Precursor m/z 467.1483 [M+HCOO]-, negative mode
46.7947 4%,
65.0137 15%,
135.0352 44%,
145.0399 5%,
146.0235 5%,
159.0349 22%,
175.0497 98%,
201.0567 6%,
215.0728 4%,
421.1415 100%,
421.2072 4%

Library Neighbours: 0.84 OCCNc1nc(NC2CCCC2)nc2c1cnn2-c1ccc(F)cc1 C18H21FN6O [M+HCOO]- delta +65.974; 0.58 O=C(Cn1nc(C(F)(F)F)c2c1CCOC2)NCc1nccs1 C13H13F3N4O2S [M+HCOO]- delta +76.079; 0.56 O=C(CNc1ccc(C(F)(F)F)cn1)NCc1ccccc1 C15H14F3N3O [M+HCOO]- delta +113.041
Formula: C21H19FN6O3
Smiles: OCCNc1nc(NCc2ccc3c(c2)OCO3)nc2c1cnn2-c1ccc(F)cc1
Instrument: Orbitrap ID-X
Collision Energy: stepped or merged NCE 15/20/60
